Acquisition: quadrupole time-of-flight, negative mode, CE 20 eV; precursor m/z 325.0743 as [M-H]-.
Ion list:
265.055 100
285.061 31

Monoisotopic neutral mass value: 326.0813. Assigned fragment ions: 285.061 C14H10FN4S-, 265.055 C14H9N4S-. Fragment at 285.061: C14H10FN4S-. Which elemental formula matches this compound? C14H13F3N4S. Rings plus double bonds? 9. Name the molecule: 5-methyl-2-({[1-(2,2,2-trifluoroethyl)-1H-imidazol-2-yl]methyl}sulfanyl)-1H-1,3-benzodiazole. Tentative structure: Cc1ccc2[nH]c(SCc3nccn3CC(F)(F)F)nc2c1.
